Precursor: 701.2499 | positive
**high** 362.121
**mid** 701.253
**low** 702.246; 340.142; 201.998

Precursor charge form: [2M+Na]+. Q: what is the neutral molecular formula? C15H16F3N5O. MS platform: Bruker timsTOF Pro 2. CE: stepped 20/40/60 eV. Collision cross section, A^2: 293.4.
